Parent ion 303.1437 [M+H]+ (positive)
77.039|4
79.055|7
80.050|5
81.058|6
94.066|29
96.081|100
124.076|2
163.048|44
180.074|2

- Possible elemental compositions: C10H18F4N4O2 (-0.5 ppm), C15H21ClF2N2 (+1.0 ppm), C13H17F3N4O (+3.2 ppm), C15H23FO3S (+4.1 ppm); 33 CHNOPSFCl formulas within 10 ppm
- Neutral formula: C13H17F3N4O
- Assigned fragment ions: 163.048 C6H6F3N2+, 96.081 C6H10N+, 94.066 C6H8N+, 80.050 C5H6N+, 77.039 C6H5+
- Precursor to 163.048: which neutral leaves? C7H12N2O
- Known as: rac-(1R,5R)-N-{[1-methyl-5-(trifluoromethyl)-1H-pyrazol-3-yl]methyl}-3-azabicyclo[3.2.0]heptane-1-carboxamide
- Give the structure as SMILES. Cn1nc(CNC(=O)C23CCC2CNC3)cc1C(F)(F)F
- Instrument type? Bruker timsTOF Pro 2
- Which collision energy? 40 eV
- Collision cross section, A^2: 172.0
